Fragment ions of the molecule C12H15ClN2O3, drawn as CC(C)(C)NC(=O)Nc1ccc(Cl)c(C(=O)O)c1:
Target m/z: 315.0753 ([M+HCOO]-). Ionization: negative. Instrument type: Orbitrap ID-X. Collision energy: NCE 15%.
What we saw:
126.0111:8 225.0792:100 269.0689:90
